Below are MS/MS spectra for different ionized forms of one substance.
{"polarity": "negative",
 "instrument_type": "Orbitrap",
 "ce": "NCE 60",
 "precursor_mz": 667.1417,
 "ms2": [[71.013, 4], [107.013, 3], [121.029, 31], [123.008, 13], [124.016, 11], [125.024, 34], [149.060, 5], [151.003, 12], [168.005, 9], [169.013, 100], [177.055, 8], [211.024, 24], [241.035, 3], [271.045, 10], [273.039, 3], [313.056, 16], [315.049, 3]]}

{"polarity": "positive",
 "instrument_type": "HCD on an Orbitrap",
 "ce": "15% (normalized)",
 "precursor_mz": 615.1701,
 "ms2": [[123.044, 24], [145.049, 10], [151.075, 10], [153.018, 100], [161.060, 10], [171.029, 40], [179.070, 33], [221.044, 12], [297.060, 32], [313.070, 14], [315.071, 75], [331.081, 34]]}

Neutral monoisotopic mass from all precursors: 632.1723 from 667.1417 as [M+Cl]-, 632.1734 from 615.1701 as [M+H-H2O]+.
{"formula": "C30H32O15", "fragments": "from the [M+Cl]- precursor, 313.056 C13H13O9-; 211.024 C9H7O6-; 169.013 C7H5O5-; 125.024 C6H5O3-; 121.029 C7H5O2-", "class": "Lipids and lipid-like molecules > Prenol lipids", "smiles": "CC12CC3(O)OC(O1)C1(COC(=O)c4ccccc4)C3CC21OC1OC(COC(=O)c2cc(O)c(O)c(O)c2)C(O)C(O)C1O", "name": "galloylpaeoniflorin", "main_genus": "Paeonia"}
